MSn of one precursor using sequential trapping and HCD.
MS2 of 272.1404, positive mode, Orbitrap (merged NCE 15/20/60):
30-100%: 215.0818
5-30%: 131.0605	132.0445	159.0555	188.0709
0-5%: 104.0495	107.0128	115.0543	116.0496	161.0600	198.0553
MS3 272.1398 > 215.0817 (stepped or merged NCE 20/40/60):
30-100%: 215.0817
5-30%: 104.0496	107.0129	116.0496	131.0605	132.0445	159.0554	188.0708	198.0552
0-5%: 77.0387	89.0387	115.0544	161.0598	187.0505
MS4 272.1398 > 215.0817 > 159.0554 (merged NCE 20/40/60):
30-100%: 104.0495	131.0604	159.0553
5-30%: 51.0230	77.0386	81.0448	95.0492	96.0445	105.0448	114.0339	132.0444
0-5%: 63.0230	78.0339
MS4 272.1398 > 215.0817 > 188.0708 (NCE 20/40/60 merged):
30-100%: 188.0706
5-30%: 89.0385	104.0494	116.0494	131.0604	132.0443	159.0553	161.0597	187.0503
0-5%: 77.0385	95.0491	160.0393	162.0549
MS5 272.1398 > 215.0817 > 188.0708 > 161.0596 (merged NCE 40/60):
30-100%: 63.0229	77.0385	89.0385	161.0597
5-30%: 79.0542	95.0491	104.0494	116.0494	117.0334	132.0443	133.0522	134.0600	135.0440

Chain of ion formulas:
C15H18N3O2+ -(C3H7N)-> C12H11N2O2+ -(C3H4O)-> C9H7N2O+
C15H18N3O2+ -(C3H7N)-> C12H11N2O2+ -(CHN)-> C11H10NO2+ -(CHN)-> C10H9O2+
{"adduct": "[M+H]+", "formula": "C15H17N3O2", "smiles": "C(NC1CC1)c1cn[nH]c1-c1ccc2c(c1)OCCO2"}
